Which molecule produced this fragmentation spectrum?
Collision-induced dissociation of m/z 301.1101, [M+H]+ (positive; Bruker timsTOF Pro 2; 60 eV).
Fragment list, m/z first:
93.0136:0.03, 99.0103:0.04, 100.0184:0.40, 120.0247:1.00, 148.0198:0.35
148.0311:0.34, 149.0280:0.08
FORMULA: C15H13FN4O2
SMILES: Cc1nc(C2CCCN2C(=O)c2ccc(F)c(C#N)c2)no1
